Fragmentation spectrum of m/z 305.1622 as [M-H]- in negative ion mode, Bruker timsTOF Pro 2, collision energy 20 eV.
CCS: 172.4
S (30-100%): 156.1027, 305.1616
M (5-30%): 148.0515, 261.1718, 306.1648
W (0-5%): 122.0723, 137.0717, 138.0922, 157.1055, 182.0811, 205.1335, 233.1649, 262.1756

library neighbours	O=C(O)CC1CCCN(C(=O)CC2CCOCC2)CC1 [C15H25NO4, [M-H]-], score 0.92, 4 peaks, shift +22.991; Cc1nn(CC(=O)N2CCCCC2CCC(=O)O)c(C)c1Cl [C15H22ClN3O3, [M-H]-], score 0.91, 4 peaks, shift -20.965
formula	C15H22N4O3
precursor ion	C15H21N4O3-
fragments	261.1718 C14H21N4O-, 156.1027 C8H14NO2-, 148.0515 C7H6N3O-, 122.0723 C6H8N3-
neutral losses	CO2 (carbon dioxide) to 261.1718
groups	carboxylic acid, amide, piperidine
smiles	O=C(O)CCC1CCCCN1C(=O)Cn1cc(C2CC2)nn1
